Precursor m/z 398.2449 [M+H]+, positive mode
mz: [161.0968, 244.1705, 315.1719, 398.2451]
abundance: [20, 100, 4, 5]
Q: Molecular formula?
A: C23H31N3O3
Q: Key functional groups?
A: tertiary amine; benzene ring; piperidine
Q: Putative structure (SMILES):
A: CC1(C)Cc2cccc(CN3CCCCC3c3nnc(C4CCOCC4)o3)c2O1
Q: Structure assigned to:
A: 1-[(2,2-dimethyl-2,3-dihydro-1-benzofuran-7-yl)methyl]-2-[5-(oxan-4-yl)-1,3,4-oxadiazol-2-yl]piperidine
Q: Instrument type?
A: Bruker timsTOF Pro 2
Q: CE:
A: 20 eV
Q: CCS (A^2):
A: 200.9
